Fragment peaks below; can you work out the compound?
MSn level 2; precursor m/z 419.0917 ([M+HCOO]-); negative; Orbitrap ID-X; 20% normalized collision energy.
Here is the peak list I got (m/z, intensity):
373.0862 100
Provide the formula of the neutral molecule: C18H18N2O5S. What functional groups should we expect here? amide; lactam; benzene ring; morpholine; thiophene. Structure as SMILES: O=C(Nc1ccc2c(c1)OCCO2)C1COCC(=O)N1Cc1cccs1.
